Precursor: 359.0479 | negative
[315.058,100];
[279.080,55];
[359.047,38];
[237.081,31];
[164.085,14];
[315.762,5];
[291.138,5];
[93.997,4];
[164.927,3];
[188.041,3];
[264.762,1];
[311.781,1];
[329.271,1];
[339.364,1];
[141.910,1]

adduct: [M-H]-
neutral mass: 360.0547
candidate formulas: C20H15ClF2S (+0.2 ppm), C13H14F5O4P (+0.5 ppm), C14H17ClN2O5S (+1.4 ppm), C12H16F3O7P (-9.4 ppm); 157 CHNOPSFCl formulas within 10 ppm
formula: C14H17ClN2O5S
neutral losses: CO2 (carbon dioxide) to 315.058
smiles: CS(=O)(=O)N1CCC(C(=O)Nc2ccc(Cl)c(C(=O)O)c2)CC1
instrument: Bruker timsTOF Pro 2
collision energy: 20 eV
ccs: 190.7
